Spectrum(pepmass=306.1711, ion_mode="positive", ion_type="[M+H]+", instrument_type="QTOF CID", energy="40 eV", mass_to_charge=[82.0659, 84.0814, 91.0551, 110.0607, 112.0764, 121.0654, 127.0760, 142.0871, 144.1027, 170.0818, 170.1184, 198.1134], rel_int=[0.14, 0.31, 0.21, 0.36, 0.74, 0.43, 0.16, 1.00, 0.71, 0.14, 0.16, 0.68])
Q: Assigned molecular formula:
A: C17H23NO4
Q: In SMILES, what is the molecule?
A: COC(=O)C1CCN(C(=O)CCOc2ccc(C)cc2)CC1
